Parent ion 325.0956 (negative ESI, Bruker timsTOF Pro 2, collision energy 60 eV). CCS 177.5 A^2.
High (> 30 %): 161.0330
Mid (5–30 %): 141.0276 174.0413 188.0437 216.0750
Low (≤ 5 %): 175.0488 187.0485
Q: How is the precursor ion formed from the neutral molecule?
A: [M-H]-
Q: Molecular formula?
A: C11H17F3N4O2S
Q: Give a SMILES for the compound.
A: CN(C)S(=O)(=O)N1CCC(c2nc(C(F)(F)F)c[nH]2)CC1
Q: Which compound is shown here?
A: N,N-dimethyl-4-[4-(trifluoromethyl)-1H-imidazol-2-yl]piperidine-1-sulfonamide
